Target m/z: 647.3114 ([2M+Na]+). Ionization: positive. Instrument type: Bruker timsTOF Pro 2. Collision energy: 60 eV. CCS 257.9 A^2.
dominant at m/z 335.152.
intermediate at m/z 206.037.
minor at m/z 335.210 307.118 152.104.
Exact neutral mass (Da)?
312.1620
From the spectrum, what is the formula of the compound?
C14H24N4O2S
List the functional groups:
methoxy, urea
Molecular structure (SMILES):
COCC1(CNC(=O)NCc2nnc(C(C)C)s2)CCC1
